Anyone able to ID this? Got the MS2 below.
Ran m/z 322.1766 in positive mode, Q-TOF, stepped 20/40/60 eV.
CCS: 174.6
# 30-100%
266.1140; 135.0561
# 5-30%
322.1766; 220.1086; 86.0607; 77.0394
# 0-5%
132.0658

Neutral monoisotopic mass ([M+H]+): 322.1766 - 1.0073 = 321.1693 Da
Accurate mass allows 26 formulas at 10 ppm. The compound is C16H23N3O4 (+1.5 ppm, 7 rings plus double bonds).
Taking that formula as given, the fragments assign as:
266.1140 C12H16N3O4+, loss of butene (C4H8)
220.1086 C11H14N3O2+, loss of C5H10O2
135.0561 C7H7N2O+, loss of C9H17NO3
86.0607 C4H8NO+, loss of C12H16N2O3
Here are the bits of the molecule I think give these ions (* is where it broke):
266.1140 *n1nc(C(=O)N2CCOC(C(=O)O)C2)cc1C1CC1
220.1086 *C1CN(C(=O)c2cc(C3CC3)n(*)n2)CCO1
135.0561 *C(=O)c1cc(C2CC2)n(*)n1
86.0607 *C1CN(*)CCO1
The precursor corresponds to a C16H23N3O4 species with structure CC(C)(C)n1nc(C(=O)N2CCOC(C(=O)O)C2)cc1C1CC1.
